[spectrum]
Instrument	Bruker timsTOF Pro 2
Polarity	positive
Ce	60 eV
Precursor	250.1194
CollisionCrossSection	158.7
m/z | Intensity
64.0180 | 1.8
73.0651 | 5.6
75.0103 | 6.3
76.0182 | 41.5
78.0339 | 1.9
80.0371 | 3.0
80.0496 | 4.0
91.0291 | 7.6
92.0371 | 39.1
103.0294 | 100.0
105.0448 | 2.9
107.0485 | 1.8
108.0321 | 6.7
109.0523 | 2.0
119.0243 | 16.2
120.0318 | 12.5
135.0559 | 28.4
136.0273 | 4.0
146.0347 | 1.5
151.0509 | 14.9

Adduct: [M+H]+
Neutral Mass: 249.1113
Formula: C12H15N3O3
Smiles: COc1cc(-c2noc(C(C)(C)OC)n2)ccn1
Name: 2-methoxy-4-[5-(2-methoxypropan-2-yl)-1,2,4-oxadiazol-3-yl]pyridine
